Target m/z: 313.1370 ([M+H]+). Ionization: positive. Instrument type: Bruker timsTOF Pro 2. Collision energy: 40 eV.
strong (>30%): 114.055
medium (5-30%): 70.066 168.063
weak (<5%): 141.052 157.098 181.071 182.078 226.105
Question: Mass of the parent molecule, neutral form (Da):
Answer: 312.1285
Question: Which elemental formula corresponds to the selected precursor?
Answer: C15H19F2N2O3+
Question: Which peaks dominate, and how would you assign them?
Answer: 226.105 C12H14F2NO+, 168.063 C9H8F2N+, 141.052 C8H7F2+, 114.055 C5H8NO2+, 70.066 C4H8N+
Question: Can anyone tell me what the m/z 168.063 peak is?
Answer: C9H8F2N+
Question: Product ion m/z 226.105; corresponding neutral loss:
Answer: C3H5NO2
Question: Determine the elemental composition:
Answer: C15H18F2N2O3
Question: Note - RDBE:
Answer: 7
Question: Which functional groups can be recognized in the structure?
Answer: tertiary amine; carbamate; benzene ring; morpholine; aryl fluoride
Question: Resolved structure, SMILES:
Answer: O=C1OCCN1CCN1CCOC(c2ccc(F)c(F)c2)C1
